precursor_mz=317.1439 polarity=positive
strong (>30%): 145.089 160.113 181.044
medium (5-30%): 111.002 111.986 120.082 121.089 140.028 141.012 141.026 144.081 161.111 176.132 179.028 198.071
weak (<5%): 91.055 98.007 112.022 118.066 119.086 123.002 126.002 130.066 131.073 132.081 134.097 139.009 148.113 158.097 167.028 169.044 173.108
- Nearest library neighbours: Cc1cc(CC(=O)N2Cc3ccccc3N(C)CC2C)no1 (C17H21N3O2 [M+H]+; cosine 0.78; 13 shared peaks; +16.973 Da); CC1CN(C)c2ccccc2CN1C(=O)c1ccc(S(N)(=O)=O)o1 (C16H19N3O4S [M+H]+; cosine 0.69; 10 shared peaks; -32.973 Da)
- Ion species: [M+H]+
- Candidate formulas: C17H26Cl2O (+1.7 ppm), C10H19F3N4O4 (+2.5 ppm), C16H20N4OS (+2.7 ppm), C15H25ClN2OS (-3.1 ppm), C20H22ClF (-8.8 ppm); 42 CHNOPSFCl formulas within 10 ppm
- Write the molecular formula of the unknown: C16H20N4OS
- Functional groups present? amide; primary amine; aniline nitrogen; benzene ring; thiazole
- Translate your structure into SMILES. CC1CN(C)c2ccccc2CN1C(=O)c1csc(CN)n1
- Instrument: Bruker timsTOF Pro 2
- Collision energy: 40 eV
- Collision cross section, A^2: 171.0
